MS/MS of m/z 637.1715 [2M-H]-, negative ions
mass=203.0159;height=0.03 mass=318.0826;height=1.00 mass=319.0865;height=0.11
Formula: C13H18FNO5S
Instrument: Bruker timsTOF Pro 2
Collision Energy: 20 eV
Ccs: 231.7
